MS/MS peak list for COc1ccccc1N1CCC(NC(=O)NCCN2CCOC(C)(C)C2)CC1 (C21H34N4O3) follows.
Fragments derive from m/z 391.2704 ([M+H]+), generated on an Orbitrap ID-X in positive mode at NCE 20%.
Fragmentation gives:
x 149.023, relInt 3 | x 159.149, relInt 18, id C8H19N2O+ | x 185.128, relInt 56, id C9H17N2O2+ | x 207.149, relInt 20, id C12H19N2O+ | x 233.129, relInt 100, id C13H17N2O2+ |
x 276.171, relInt 2, id C15H22N3O2+ | x 391.270, relInt 16, id C21H35N4O3+
